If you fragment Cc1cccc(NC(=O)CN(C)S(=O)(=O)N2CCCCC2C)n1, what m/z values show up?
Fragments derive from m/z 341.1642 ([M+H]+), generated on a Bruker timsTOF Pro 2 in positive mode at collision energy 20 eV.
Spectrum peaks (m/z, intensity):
- S 30-100%: 341.1645 [C15H25N4O3S+], 242.0601 [C9H12N3O3S+]
- M 5-30%: 214.0652 [C8H12N3O2S+], 178.0984 [C9H12N3O+], 171.0231
- W 0-5%: 205.1012 [C8H17N2O2S+], 119.0610 [C7H7N2+], 100.1130 [C6H14N+]
CCS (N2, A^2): 179.5
